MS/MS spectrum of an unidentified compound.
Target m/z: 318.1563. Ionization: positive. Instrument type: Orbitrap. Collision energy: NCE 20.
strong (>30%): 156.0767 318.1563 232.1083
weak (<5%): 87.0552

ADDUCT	[M+H]+
FORMULA	C15H19N5O3
SMILES	Cc1nn(CCNC(=O)N2CCNC2=O)c(C)c1-c1ccco1
